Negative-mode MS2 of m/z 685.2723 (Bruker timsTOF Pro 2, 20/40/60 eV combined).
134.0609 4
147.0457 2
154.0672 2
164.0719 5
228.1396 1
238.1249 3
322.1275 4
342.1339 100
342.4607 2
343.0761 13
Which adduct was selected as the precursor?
[2M-H]-
Neutral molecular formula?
C17H20F3NO3
Putative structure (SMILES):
O=C(O)C(Cc1ccccc1)NC(=O)C1CCCCC1C(F)(F)F
